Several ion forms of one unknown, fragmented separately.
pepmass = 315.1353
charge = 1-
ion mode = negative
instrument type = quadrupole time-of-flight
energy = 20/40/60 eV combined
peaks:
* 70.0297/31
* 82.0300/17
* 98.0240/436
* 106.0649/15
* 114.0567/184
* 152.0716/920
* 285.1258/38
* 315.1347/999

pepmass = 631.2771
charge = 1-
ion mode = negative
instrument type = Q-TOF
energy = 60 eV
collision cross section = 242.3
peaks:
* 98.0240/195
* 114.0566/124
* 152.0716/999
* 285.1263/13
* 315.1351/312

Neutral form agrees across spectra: 316.1426 from 315.1353 as [M-H]-, 316.1422 from 631.2771 as [2M-H]-.
Q: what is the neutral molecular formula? C17H20N2O4
Key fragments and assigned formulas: from the [2M-H]- precursor, 315.1351 C17H19N2O4-, 152.0716 C8H10NO2-, 114.0566 C5H8NO2-, 98.0240 C4H4NO2-
Give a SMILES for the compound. Cc1ccc(N2CC(C(=O)N3CCC(C(=O)O)C3)CC2=O)cc1
Which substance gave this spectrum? 1-[1-(4-methylphenyl)-5-oxopyrrolidine-3-carbonyl]pyrrolidine-3-carboxylic acid
